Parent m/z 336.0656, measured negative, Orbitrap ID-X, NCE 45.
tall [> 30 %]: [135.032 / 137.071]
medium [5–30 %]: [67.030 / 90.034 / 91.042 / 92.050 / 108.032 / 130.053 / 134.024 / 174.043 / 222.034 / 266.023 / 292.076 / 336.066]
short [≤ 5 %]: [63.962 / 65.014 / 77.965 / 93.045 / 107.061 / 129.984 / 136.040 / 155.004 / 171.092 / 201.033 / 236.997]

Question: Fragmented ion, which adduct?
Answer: [M-H]-
Question: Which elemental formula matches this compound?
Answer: C14H15N3O5S
Question: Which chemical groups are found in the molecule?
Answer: carboxylic acid; aniline nitrogen; sulfonamide; benzene ring; pyrazole
Question: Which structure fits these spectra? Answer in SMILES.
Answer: O=C(O)c1ccc(NS(=O)(=O)c2cnn(C3CCOC3)c2)cc1
